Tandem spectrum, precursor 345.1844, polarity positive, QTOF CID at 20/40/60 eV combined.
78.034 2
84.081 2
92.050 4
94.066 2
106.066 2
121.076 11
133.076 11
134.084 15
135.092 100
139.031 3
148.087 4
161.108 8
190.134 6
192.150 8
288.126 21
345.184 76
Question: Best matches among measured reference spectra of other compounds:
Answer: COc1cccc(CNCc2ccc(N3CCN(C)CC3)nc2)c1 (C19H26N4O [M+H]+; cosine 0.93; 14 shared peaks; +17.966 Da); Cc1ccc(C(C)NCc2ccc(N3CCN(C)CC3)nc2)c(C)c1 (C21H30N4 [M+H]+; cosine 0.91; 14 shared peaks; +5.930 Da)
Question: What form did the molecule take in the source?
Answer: [M+H]+
Question: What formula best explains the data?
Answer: C19H25ClN4
Question: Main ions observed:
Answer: 288.126 C16H19ClN3+, 135.092 C8H11N2+, 134.084 C8H10N2+
Question: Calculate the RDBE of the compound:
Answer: 9
Question: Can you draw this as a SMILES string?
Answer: Cc1ccc(CNCc2ccc(N3CCN(C)CC3)nc2)cc1Cl
